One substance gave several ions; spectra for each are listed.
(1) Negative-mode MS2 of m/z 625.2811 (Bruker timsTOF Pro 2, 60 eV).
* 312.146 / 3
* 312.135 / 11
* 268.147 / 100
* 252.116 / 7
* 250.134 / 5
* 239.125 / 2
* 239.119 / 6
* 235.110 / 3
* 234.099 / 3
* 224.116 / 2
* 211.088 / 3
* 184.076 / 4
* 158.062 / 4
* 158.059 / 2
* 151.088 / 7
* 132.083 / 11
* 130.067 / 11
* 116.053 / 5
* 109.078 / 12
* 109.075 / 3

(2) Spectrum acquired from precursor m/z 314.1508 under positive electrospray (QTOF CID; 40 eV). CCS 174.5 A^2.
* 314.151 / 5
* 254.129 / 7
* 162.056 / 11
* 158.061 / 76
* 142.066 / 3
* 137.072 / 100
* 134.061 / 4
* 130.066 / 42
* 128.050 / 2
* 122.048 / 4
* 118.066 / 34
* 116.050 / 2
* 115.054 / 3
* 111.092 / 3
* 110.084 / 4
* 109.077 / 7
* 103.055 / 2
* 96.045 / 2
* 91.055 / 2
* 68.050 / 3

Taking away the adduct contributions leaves 313.1442 from 625.2811 as [2M-H]-, 313.1435 from 314.1508 as [M+H]+.
1. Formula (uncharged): C17H19N3O3
2. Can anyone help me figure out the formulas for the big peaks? from the [2M-H]- precursor, 268.147 C16H18N3O-; 252.116 C15H14N3O-; 132.083 C9H10N-; 130.067 C9H8N-; 109.078 C6H9N2-
3. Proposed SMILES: Cc1nn(C)c(C)c1C(=O)N1CC(CC(=O)O)c2ccccc21
4. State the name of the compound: 2-[1-(1,3,5-trimethyl-1H-pyrazole-4-carbonyl)-2,3-dihydro-1H-indol-3-yl]acetic acid
